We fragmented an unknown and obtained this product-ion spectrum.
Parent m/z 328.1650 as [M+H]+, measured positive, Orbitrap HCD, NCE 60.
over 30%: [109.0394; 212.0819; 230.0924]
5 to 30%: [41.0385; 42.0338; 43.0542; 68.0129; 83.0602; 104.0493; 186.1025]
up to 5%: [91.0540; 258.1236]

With [M+H]+ as the ion type, we get M = 328.1650 - 1.0073 = 327.1577.
Within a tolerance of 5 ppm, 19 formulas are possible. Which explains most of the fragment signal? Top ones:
C13H22ClN7O +0.9 ppm, 72%
C18H21N3O3 -1.7 ppm, 100%
C9H23FN7O3P -2.1 ppm, 71%
C11H18FN9O2 +3.0 ppm, 100%
C11H21N9OS -3.8 ppm, 75%
Tied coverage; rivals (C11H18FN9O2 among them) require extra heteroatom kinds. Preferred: C18H21N3O3, -1.7 ppm, RDBE 10.
Key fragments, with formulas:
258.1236 C14H16N3O2+, loss of C4H6O
230.0924 C12H12N3O2+, loss of C6H10O
212.0819 C12H10N3O+, loss of C6H12O2
186.1025 C11H12N3+, loss of C7H10O3
68.0129 C3H2NO+, loss of C15H20N2O2
43.0542 C3H7+, loss of C15H15N3O3
42.0338 C2H4N+, loss of C16H18N2O3
41.0385 C3H5+, loss of C15H17N3O3
Note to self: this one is CCOC(=O)c1c(C)nc(-c2ccccc2)nc1NC(=O)C(C)C, C18H21N3O3.
